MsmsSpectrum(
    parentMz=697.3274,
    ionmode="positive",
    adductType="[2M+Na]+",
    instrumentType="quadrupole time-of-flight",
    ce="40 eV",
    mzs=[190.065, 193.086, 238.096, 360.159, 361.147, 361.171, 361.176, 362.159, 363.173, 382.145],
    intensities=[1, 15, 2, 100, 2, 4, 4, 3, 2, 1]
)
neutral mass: 337.1689
formula: C18H24FNO4
fragments: 360.159 C18H24FNNaO4+; 193.086 C11H13O3+
smiles: CC(C)CC(C)(CC(=O)O)C(=O)N1CCOc2cc(F)ccc2C1
